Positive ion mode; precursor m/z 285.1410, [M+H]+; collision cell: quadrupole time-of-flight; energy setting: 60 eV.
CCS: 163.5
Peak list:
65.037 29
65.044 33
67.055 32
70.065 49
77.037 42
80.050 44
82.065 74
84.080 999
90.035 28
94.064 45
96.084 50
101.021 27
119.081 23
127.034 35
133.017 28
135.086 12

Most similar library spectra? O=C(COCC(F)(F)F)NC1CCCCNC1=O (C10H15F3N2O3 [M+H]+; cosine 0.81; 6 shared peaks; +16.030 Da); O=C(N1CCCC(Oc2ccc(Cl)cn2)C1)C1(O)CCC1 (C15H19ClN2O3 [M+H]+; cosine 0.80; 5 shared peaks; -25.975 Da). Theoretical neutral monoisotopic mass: 284.1336. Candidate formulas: C14H18F2N2O2 (+0.3 ppm), C7H18F2N8S (-2.1 ppm), C10H25N2O3PS (+4.8 ppm), C13H23ClF2O2 (-6.1 ppm); 25 CHNOPSFCl formulas within 10 ppm. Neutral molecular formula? C14H18F2N2O2. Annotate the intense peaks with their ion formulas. 84.080 C5H10N+; 82.065 C5H8N+; 70.065 C4H8N+. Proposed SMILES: CC(N)C(=O)N1CCC(Oc2ccc(F)cc2F)CC1.
